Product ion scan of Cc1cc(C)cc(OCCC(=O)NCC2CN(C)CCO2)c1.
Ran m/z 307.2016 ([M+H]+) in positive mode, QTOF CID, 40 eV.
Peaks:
# 30-100%
105.070 / 114.092 / 135.081
# 5-30%
86.097 / 88.076 / 102.092 / 107.086 / 112.076 / 123.081 / 131.119 / 161.096 / 177.092
Ion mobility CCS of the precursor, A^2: 165.7
